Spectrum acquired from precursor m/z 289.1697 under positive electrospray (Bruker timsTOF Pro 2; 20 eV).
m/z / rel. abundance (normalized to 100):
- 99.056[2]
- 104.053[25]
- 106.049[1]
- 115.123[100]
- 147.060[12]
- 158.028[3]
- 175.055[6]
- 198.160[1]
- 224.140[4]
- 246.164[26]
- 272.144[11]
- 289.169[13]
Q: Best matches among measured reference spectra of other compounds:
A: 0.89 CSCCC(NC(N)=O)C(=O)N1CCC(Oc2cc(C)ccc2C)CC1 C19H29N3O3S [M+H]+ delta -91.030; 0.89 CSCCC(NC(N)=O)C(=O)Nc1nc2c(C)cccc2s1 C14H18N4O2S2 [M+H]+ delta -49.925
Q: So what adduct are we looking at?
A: [M+H]+
Q: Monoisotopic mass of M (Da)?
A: 288.1620
Q: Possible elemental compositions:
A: C12H24N4O2S (+1.5 ppm), C9H22F2N4O4 (+5.2 ppm), C12H21FN4O3 (+9.2 ppm); 14 CHNOPSFCl formulas within 10 ppm
Q: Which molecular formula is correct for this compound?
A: C12H24N4O2S
Q: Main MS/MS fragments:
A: 272.144 C12H22N3O2S+; 246.164 C11H24N3OS+; 224.140 C11H18N3O2+; 175.055 C6H11N2O2S+; 147.060 C5H11N2OS+; 115.123 C6H15N2+; 104.053 C4H10NS+
Q: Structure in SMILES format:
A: CSCCC(NC(N)=O)C(=O)N1CCN(C)CC1C
